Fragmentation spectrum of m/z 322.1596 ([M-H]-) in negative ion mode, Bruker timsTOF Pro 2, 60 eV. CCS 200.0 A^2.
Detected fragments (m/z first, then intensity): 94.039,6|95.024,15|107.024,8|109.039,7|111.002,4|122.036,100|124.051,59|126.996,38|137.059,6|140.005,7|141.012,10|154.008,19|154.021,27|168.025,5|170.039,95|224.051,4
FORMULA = C16H25N3O2S
SMILES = CSc1nc(=O)cc(CNC(=O)C2CC(C)CC(C)(C)C2)[nH]1
